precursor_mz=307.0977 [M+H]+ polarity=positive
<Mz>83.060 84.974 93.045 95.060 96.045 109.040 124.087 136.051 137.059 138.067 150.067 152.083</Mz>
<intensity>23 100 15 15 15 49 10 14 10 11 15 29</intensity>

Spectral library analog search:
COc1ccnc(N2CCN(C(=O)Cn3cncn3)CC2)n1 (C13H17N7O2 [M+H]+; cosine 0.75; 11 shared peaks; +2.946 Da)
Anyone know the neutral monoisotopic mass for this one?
306.0899
Formulas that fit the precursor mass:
C12H14N6O2S (+1.7 ppm), C10H17F3O7 (-7.2 ppm), C12H16F6S (+8.9 ppm); 60 CHNOPSFCl formulas within 10 ppm
What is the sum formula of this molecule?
C12H14N6O2S
Any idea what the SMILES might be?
COc1ccnc(N2CCN(C(=O)c3csnn3)CC2)n1
MS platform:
Bruker timsTOF Pro 2
CE:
60 eV
CCS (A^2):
163.9
